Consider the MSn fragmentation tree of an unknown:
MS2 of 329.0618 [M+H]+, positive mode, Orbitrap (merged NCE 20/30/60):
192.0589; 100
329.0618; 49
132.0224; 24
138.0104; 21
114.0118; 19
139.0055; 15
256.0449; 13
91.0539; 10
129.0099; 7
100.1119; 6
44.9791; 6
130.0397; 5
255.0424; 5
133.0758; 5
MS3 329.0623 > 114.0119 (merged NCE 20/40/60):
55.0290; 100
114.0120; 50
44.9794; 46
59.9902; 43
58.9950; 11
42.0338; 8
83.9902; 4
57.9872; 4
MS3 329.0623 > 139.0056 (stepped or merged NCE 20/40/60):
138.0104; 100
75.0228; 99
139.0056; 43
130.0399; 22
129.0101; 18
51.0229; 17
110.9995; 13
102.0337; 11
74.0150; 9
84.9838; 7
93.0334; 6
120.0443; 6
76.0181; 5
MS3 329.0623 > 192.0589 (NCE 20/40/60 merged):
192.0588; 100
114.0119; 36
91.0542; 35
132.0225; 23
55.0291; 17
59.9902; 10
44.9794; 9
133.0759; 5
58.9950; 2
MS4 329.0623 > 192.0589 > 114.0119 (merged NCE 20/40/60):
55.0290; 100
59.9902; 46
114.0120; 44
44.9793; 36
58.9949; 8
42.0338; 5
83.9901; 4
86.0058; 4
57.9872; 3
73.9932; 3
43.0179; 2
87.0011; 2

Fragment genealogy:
C16H14ClN4S+ -(C13H10ClN)-> C3H4N3S+
C16H14ClN4S+ -(C7H4ClN)-> C9H10N3S+ -(C6H6)-> C3H4N3S+
Formula: C16H13ClN4S
Smiles: Clc1ccccc1C1Nn2c(Cc3ccccc3)nnc2S1
